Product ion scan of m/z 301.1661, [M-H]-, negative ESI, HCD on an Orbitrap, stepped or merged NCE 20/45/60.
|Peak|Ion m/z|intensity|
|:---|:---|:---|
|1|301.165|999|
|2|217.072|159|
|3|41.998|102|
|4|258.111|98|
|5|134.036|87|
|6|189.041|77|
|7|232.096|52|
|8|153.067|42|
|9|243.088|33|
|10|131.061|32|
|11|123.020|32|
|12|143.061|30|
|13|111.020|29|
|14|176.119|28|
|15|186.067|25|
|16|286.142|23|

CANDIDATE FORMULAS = C13H26ClF3N2 (-0.9 ppm), C16H22N4O2 (-3.0 ppm), C8H24ClFN8O (-3.9 ppm); 8 CHNOPSFCl formulas within 5 ppm
FORMULA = C16H22N4O2
FRAGMENTS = 258.111 C13H14N4O2-, 217.072 C10H9N4O2-, 41.998 CNO-
SMILES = C=CC(C)(C)c1[nH]cnc1C=C1NC(=O)C(C(C)C)NC1=O
NAME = Aurantiamine
